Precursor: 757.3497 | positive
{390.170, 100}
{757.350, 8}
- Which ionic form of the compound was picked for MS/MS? [2M+Na]+
- Chemical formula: C20H22FN5O
- Instrument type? Bruker timsTOF Pro 2
- CE: 20 eV
- Collision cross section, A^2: 286.4
